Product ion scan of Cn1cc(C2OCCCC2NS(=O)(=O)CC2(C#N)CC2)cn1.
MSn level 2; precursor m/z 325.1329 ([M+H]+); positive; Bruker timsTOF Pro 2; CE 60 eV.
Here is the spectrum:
Mass:
95.0612,111.0560,109.0768,80.0502,83.0611,119.0610,98.0608,94.0657
Intensity:
1.000,0.809,0.360,0.331,0.325,0.286,0.229,0.210
ann:
C5H7N2+,C5H7N2O+,C6H9N2+,C5H6N+,C4H7N2+,C7H7N2+,C5H8NO+,-
Ion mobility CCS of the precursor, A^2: 170.8
